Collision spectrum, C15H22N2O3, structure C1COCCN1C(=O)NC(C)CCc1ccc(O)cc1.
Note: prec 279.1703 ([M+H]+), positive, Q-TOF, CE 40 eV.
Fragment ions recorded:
High: [88.076 [C4H10NO+] 107.050 [C7H7O+]]
Mid: [70.066 [C4H8N+] 77.039 [C6H5+] 114.057 [C5H8NO2+]]
Low: [70.030 [C3H4NO+]]
Ion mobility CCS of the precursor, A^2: 163.4
